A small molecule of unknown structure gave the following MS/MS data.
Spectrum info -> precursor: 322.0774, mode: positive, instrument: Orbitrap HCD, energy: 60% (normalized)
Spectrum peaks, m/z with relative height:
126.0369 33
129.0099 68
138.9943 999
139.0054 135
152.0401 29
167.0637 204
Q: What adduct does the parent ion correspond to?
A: [M+H]+
Q: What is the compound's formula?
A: C15H16ClN3OS
Q: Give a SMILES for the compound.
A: Cc1nnc(C2CCCN(C(=O)c3ccc(Cl)cc3)C2)s1
